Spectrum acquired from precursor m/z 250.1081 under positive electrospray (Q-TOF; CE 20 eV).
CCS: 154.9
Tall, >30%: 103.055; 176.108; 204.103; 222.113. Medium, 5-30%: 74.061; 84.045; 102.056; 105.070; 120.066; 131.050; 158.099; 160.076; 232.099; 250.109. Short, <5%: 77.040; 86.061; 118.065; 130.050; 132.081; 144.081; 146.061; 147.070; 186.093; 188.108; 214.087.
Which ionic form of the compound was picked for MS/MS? [M+H]+. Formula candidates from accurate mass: C13H15NO4 (+2.9 ppm), C11H20FNS2 (-5.2 ppm), C8H16ClN5O2 (+6.3 ppm), C8H15F4NO3 (+8.1 ppm), C14H16FNS (+8.3 ppm); 11 CHNOPSFCl formulas within 10 ppm. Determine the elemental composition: C13H15NO4. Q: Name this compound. 3-({bicyclo[4.2.0]octa-1,3,5-trien-7-yl}formamido)-2-hydroxy-2-methylpropanoic acid. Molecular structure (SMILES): CC(O)(CNC(=O)C1Cc2ccccc21)C(=O)O.
